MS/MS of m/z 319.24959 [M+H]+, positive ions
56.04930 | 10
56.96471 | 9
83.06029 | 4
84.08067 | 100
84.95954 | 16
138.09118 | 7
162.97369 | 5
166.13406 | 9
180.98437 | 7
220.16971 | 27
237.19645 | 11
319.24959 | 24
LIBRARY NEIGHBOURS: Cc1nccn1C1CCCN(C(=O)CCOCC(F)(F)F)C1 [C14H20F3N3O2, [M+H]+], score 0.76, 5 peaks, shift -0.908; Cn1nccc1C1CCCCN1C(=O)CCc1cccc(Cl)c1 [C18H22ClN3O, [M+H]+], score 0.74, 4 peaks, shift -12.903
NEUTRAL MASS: 318.2420
FORMULA: C18H30N4O
FRAGMENTS: 237.19645 C14H25N2O+, 220.16971 C14H22NO+, 84.08067 C5H10N+
GROUPS: amide; primary amine; pyrrolidine; imidazole
SMILES: Cc1nccn1CC1CCCN1C(=O)CC1(CN)CCCCC1
INSTRUMENT: Orbitrap ID-X, MSn scans merged into one pseudo-MS2
COLLISION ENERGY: stepped or merged NCE 20/30/40/60
